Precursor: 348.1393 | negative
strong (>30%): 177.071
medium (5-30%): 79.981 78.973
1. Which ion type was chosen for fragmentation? [M-H]-
2. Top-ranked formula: C17H23N3O3S
3. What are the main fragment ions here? 79.981 H2NO2S-, 78.973 HNO2S-
4. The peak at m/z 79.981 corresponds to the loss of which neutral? C17H20N2O
5. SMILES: C#CCC(NC(=O)N1CCC(CS(N)(=O)=O)CC1)c1ccccc1
6. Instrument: Bruker timsTOF Pro 2
7. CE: stepped 20/40/60 eV
8. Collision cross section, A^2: 190.0
